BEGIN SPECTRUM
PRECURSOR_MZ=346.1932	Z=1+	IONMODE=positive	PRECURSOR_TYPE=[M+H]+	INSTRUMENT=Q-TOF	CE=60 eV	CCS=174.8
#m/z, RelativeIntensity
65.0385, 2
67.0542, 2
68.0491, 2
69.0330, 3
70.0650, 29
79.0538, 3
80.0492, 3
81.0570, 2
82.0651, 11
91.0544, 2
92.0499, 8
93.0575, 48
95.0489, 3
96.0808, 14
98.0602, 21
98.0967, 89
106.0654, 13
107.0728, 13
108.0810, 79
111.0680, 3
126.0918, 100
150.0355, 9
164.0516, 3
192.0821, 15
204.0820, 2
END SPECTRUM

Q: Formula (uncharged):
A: C19H24FN3O2
Q: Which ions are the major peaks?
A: 126.0918 C7H12NO+, 108.0810 C7H10N+, 98.0967 C6H12N+
Q: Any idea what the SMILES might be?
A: CN1CCC(C(=O)N2CCCC(c3nc4ccc(F)cc4o3)C2)CC1
